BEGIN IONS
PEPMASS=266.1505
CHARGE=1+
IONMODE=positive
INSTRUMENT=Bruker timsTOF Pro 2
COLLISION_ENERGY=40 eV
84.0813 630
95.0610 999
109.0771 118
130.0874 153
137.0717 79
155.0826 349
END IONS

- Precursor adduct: [M+H]+
- Molecular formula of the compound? C13H19N3O3
- SMILES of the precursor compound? Cn1nccc1CCC(=O)N1CCCCC1C(=O)O
